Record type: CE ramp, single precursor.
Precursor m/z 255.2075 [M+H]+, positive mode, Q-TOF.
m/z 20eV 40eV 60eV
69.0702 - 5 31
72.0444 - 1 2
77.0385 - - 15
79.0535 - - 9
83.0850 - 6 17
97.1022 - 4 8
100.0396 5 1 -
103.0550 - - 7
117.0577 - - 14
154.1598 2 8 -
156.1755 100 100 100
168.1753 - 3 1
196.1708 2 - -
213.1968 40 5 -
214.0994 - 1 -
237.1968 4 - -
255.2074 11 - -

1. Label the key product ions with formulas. 213.1968 C12H25N2O+; 156.1755 C10H22N+; 83.0850 C6H11+; 69.0702 C5H9+
2. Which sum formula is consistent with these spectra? C14H26N2O2
3. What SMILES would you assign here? CCC1(CC)CCCN(C(=O)CNC(C)=O)CC1
4. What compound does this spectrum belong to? N-[2-(4,4-diethylazepan-1-yl)-2-oxoethyl]acetamide
